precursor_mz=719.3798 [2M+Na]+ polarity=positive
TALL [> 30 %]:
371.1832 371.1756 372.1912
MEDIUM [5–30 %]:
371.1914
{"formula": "C21H24N4O", "precursor_ion": "C42H48N8NaO2+", "fragments": "371.1832 C21H24N4NaO+", "instrument": "Bruker timsTOF Pro 2", "collision_energy": "20 eV", "ccs": "258.3"}
